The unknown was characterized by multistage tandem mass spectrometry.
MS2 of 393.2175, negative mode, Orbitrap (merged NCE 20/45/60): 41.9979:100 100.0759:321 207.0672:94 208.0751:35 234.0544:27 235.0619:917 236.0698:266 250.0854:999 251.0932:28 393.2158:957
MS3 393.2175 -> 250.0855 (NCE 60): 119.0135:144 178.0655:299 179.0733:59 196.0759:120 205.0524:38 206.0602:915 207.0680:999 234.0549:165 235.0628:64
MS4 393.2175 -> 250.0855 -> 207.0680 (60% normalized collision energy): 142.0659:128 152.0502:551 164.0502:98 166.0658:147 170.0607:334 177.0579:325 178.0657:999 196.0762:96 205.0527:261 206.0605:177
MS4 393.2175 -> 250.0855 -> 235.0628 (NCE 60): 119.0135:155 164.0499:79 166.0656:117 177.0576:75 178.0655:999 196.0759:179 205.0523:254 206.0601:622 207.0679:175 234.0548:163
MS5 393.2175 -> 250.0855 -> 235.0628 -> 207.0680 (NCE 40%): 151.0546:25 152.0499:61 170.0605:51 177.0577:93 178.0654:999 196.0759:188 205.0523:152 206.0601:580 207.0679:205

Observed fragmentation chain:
C24H29N2O3- -(C8H17NO)-> C16H12NO2- -(C2H3O)-> C14H9NO-
C24H29N2O3- -(C8H17NO)-> C16H12NO2- -(CH3)-> C15H9NO2- -(CO)-> C14H9NO-
Which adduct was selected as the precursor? [M-H]-
Which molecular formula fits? C24H30N2O3
Canonical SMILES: CCOc1ccc(C(CNC(=O)CC(C)C)c2c[nH]c3ccccc23)cc1OC
